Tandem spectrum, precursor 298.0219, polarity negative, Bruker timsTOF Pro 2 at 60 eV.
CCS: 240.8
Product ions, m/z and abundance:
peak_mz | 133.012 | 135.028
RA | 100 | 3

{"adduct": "[M-H]-", "neutral_mass": "299.0286", "candidate_formulas": "C12H13NO4S2 (+1.9 ppm), C7H5F4N5O4 (+4.7 ppm), C11H8F2N3O3P (+6.8 ppm), C8H11ClFN3O6 (-9.6 ppm); 55 CHNOPSFCl formulas within 10 ppm", "formula": "C12H13NO4S2", "smiles": "CC(C(=O)O)N(C)S(=O)(=O)c1csc2ccccc12", "name": "2-(N-methyl-1-benzothiophene-3-sulfonamido)propanoic acid"}
